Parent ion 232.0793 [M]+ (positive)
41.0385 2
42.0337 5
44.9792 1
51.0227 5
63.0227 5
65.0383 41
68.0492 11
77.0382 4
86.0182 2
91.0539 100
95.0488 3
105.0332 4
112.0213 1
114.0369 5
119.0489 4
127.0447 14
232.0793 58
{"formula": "C13H14NOS+", "fragments": "127.0447 C6H9NS+, 119.0489 C8H7O+, 114.0369 C5H8NS+, 105.0332 C7H5O+, 91.0539 C7H7+, 77.0382 C6H5+", "class": "Carbonyl compounds", "smiles": "s1c[n+](CC(=O)c2ccccc2)c(C)c1C", "name": "Alagebrium", "instrument": "Orbitrap ID-X, MSn scans merged into one pseudo-MS2", "collision_energy": "stepped or merged NCE 20/40/45/60"}
